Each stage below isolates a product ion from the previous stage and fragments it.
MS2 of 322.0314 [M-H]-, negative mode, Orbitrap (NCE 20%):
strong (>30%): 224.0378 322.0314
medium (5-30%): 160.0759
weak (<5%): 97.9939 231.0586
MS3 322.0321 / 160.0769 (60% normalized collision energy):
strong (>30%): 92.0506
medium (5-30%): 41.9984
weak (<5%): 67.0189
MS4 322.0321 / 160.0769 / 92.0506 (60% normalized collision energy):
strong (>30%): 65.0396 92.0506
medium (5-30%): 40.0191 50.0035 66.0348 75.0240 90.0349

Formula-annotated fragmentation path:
C13H12N3O3S2-, minus C3H2N2O2S2 gives C10H10NO-, minus C4H4O gives C6H6N-
1. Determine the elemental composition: C13H13N3O3S2
2. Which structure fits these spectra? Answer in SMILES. s1ccnc1NS(=O)(=O)c1ccc(NC(=O)C2CC2)cc1
